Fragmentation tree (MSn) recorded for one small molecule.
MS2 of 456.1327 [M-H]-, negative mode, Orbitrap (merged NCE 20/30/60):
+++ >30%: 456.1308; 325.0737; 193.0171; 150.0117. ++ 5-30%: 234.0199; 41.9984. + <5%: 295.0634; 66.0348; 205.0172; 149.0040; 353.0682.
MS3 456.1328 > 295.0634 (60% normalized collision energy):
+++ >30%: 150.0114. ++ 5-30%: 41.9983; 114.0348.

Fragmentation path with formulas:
C23H23ClN3O5- -(C6H11NO4)-> C17H12ClN2O-
Molecular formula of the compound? C23H24ClN3O5. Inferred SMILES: O=C(NC(Cc1ccccc1)C(O)C(=O)N1CC(O)C(O)C1)c1cc2cc(Cl)ccc2[nH]1. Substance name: Ingliforib.
